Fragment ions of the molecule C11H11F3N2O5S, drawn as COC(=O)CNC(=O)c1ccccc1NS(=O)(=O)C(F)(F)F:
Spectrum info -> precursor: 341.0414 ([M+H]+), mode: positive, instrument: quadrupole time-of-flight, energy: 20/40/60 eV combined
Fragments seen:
tall (>30%): m/z 90.055 [C3H8NO2+] 92.026 119.037 [C7H5NO+] 251.994 [C8H5F3NO3S+]
medium (5-30%): m/z 91.042 [C6H5N+] 281.021 [C9H8F3N2O3S+]
Ion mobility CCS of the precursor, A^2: 162.9
